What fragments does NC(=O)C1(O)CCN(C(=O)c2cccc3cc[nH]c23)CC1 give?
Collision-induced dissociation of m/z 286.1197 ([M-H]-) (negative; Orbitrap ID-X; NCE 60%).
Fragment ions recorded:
[[159.0557] 100.0; [141.0452] 92.2; [41.9981] 48.6; [116.0500] 27.3; [114.0344] 12.0]
